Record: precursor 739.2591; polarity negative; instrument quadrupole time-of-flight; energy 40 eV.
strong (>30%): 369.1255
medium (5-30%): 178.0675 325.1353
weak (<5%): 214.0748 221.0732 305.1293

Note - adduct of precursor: [2M-H]-. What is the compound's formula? C20H19FN2O4. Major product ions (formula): 369.1255 C20H18FN2O4-, 325.1353 C19H18FN2O2-, 178.0675 C10H9FNO-. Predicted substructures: carboxylic acid, amide, lactam, benzene ring, aryl fluoride. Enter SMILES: O=C(NC(Cc1ccccc1)C(=O)O)c1cc(N2CCCC2=O)ccc1F.
